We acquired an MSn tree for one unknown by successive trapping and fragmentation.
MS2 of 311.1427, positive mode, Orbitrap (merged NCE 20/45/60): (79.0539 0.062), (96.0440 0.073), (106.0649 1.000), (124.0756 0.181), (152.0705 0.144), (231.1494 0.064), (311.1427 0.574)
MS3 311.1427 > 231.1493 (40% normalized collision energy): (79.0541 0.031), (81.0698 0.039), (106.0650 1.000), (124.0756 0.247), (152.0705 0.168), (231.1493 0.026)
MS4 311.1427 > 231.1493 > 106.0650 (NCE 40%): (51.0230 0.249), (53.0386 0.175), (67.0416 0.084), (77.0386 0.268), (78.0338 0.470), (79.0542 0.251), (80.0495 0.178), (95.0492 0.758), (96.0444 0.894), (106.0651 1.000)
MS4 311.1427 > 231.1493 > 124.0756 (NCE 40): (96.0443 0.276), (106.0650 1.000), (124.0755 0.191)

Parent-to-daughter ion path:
C15H23N2O3S+ -(CH4O2S)-> C14H19N2O+ -(C7H11NO)-> C7H8N+
C15H23N2O3S+ -(CH4O2S)-> C14H19N2O+ -(C7H9N)-> C7H10NO+
1. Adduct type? [M+H]+
2. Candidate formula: C15H22N2O3S
3. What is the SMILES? C(=O)(c1ncccc1CC)N1CCCC(S(C)(=O)=O)CC1
